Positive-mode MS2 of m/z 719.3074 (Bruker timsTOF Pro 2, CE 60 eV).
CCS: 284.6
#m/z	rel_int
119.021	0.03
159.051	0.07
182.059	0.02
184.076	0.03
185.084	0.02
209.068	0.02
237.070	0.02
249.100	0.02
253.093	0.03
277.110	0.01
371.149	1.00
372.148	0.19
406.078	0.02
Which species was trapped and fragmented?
[2M+Na]+
Write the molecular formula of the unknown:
C20H20N4O2
Precursor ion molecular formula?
C40H40N8NaO4+
Formula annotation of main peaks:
371.149 C20H20N4NaO2+
Elucidated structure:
O=C(c1cn(Cc2ccccc2)nn1)N1CCC(Oc2ccccc2)C1
